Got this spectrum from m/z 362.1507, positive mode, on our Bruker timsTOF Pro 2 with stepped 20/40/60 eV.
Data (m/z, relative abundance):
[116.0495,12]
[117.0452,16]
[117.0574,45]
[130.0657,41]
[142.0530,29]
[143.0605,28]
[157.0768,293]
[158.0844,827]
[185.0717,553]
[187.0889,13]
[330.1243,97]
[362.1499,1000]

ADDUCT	[M+H]+
NEUTRAL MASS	361.1426
PRECURSOR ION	C21H20N3O3+
FRAGMENTS	330.1243 C20H16N3O2+; 185.0717 C11H9N2O+; 158.0844 C10H10N2+; 157.0768 C10H9N2+; 130.0657 C9H8N+; 117.0574 C8H7N+
NEUTRAL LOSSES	CH4O (methanol) to 330.1243
FORMULA	C21H19N3O3
RDBE	14
GROUPS	ester; amide; methoxy; benzene ring
SMILES	COC(=O)c1ccc2c(c1)CCN2C(=O)c1ccc2nc(C)c(C)nc2c1
NAME	methyl 1-(2,3-dimethylquinoxaline-6-carbonyl)-2,3-dihydro-1H-indole-5-carboxylate
